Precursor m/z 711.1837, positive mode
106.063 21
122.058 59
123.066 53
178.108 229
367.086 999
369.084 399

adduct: [2M+Na]+
neutral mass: 344.0961
formula: C15H21ClN2O3S
smiles: CCNC(=O)C1CCCN(S(=O)(=O)Cc2ccccc2Cl)C1
instrument: Bruker timsTOF Pro 2
collision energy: 60 eV
ccs: 253.3
